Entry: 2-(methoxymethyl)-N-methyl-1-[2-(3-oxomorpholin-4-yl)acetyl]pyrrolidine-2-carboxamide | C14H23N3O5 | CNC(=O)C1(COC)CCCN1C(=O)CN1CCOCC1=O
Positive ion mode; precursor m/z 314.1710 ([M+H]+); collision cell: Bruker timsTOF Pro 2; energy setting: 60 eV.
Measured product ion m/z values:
<pre>
86.061 ... 100 [C4H8NO+]
114.092 ... 44 [C6H12NO+]
114.056 ... 24 [C5H8NO2+]
82.066 ... 18 [C5H8N+]
85.065 ... 3 [C5H9O+]
</pre>
